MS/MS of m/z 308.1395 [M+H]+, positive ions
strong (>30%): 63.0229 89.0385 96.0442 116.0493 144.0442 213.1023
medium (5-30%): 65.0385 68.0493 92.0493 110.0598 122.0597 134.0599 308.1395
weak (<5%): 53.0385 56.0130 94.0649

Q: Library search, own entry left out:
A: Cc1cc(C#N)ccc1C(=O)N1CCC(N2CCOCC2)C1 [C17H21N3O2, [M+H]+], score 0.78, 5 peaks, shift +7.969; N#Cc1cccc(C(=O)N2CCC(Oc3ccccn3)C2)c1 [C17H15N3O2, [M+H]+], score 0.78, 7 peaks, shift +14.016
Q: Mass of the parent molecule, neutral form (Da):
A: 307.1321
Q: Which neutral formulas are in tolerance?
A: C10H19ClFN7O (-0.5 ppm), C18H17N3O2 (+0.5 ppm), C11H22F4NO2P (-0.7 ppm), C10H18F5N3O2 (+1.0 ppm), C12H23Cl2N5 (-2.7 ppm); 17 CHNOPSFCl formulas within 5 ppm
Q: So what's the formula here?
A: C18H17N3O2
Q: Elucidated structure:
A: O=C(c1cc2ccccn2c1)N1CCC(Oc2ccncc2)C1
Q: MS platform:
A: Orbitrap ID-X, MSn scans merged into one pseudo-MS2
Q: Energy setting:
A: stepped or merged NCE 20/30/40/60
